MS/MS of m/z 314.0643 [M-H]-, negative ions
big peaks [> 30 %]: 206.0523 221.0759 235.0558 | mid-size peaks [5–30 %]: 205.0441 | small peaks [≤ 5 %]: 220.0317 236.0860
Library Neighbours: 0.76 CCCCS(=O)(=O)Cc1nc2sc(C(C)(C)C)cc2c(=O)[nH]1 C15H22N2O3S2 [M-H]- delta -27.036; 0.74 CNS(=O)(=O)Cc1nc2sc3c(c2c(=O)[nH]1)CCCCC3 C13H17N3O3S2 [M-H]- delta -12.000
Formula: C12H17N3O3S2
Fragments: 221.0759 C11H13N2OS-; 206.0523 C10H10N2OS-; 205.0441 C10H9N2OS-
Smiles: CNS(=O)(=O)Cc1nc2sc(C(C)(C)C)cc2c(=O)[nH]1
Name: 1-{6-tert-butyl-4-oxo-3H,4H-thieno[2,3-d]pyrimidin-2-yl}-N-methylmethanesulfonamide
Instrument: Bruker timsTOF Pro 2
Collision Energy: 40 eV
Ccs: 174.7
